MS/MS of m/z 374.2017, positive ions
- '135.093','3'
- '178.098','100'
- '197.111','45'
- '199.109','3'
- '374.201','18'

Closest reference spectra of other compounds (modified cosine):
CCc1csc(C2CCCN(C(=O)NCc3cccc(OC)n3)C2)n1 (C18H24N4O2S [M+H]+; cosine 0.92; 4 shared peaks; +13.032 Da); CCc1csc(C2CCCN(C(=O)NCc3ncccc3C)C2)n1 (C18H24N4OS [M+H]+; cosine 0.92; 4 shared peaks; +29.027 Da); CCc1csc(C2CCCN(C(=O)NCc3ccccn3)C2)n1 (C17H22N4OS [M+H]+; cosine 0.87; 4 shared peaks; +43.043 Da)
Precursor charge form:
[M+H]+
Exact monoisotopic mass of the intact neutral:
373.1936
Formula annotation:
C19H27N5OS
Please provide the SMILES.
CCc1csc(C2CCCN(C(=O)NCc3cccc(N(C)C)n3)C2)n1
Instrument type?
Bruker timsTOF Pro 2
Which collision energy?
20 eV
Collision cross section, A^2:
185.3
